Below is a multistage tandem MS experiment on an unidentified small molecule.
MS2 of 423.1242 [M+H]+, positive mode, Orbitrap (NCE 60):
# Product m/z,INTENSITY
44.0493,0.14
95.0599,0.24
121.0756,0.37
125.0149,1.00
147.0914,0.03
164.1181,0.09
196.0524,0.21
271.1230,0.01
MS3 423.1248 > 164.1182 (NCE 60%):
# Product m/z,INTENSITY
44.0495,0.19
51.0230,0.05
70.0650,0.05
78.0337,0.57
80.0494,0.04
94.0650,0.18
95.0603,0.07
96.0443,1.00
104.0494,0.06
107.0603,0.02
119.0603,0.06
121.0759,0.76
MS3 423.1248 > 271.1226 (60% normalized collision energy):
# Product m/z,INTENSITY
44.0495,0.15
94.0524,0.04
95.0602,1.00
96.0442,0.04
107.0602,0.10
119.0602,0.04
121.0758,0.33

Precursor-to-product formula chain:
C19H24ClN4O3S+ -(C10H10ClNO3S)-> C9H14N3+
C19H24ClN4O3S+ -(C8H5ClO)-> C11H19N4O2S+
Determine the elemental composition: C19H23ClN4O3S. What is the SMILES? O=C(Cc1ccccc1Cl)NCCS(=O)(=O)N1CCN(c2ccccn2)CC1.
